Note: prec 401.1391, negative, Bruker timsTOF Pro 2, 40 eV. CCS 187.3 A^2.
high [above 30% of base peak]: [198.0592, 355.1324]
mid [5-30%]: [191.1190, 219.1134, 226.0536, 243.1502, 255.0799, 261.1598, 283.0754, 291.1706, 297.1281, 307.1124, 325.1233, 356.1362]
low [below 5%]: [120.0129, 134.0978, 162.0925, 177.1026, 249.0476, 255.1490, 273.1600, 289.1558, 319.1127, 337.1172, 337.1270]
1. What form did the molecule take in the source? [M+HCOO]-
2. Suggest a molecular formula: C16H24N2O5S
3. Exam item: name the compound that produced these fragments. 4-[3-hydroxy-4-(hydroxymethyl)piperidine-1-carbonyl]-N-(propan-2-yl)benzene-1-sulfonamide
4. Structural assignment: CC(C)NS(=O)(=O)c1ccc(C(=O)N2CCC(CO)C(O)C2)cc1
